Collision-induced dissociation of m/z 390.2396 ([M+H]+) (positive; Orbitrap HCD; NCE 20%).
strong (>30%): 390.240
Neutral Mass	389.2328
Formula	C22H27N7
Precursor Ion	C22H28N7+
